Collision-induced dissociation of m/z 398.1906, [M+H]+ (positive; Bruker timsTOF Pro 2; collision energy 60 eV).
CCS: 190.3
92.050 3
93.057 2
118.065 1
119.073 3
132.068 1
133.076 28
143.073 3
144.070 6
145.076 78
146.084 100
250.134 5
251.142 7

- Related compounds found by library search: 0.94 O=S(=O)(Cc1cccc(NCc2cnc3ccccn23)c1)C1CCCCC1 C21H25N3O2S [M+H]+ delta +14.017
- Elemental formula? C22H27N3O2S
- Propose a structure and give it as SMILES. Cc1ccn2c(CNc3cccc(CS(=O)(=O)C4CCCCC4)c3)cnc2c1
